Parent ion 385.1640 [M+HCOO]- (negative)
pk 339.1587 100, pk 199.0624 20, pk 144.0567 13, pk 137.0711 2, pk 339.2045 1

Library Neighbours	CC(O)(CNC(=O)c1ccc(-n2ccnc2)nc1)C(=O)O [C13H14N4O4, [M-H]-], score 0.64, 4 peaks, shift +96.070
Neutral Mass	340.1648
Formula	C17H20N6O2
Neutral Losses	CH2O2 (formic acid from the adduct) to 339.1587
Smiles	O=C1CC2(CCN(C(=O)NCc3ccnc(-n4cccn4)c3)C2)CN1
Instrument	Bruker timsTOF Pro 2
Collision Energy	stepped 20/40/60 eV
Ccs	196.9
